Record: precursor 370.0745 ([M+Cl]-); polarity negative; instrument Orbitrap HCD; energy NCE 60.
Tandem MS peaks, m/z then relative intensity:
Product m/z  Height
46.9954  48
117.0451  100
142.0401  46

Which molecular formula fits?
C14H17N5O3S
Top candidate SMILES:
COC(=O)C(CCSC)NC(=O)c1ccc(-n2cnnn2)cc1
